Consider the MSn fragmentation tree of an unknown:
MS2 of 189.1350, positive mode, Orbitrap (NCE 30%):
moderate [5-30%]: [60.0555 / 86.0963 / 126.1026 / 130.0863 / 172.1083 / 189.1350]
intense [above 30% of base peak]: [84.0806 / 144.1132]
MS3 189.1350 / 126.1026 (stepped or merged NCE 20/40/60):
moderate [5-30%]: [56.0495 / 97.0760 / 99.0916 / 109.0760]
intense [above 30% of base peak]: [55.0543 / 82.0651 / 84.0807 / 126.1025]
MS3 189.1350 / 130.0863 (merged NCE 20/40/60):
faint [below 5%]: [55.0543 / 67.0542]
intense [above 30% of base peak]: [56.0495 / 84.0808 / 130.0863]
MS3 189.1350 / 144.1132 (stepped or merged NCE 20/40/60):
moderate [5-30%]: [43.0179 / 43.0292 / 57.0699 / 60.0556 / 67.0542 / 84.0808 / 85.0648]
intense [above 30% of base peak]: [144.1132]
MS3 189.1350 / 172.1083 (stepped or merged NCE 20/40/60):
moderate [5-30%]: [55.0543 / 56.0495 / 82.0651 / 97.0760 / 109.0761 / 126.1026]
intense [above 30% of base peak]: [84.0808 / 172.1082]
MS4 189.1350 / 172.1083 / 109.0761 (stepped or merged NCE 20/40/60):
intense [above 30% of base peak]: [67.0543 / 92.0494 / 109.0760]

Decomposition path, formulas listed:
C7H17N4O2+, minus CH5NO2 gives C6H12N3+
C7H17N4O2+, minus CH5N3 gives C6H12NO2+
C7H17N4O2+, minus CH3NO gives C6H14N3O+
C7H17N4O2+, minus H3N gives C7H14N3O2+, minus CH5NO2 gives C6H9N2+
- What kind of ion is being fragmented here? [M+H]+
- Formula: C7H16N4O2
- Biosynthetic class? Amino acids and Peptides / Small peptides / Aminoacids
- Title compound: L-Homoarginine
- Any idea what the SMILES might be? NC(N)=NCCCCC(N)C(=O)O
- Genus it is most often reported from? Lathyrus
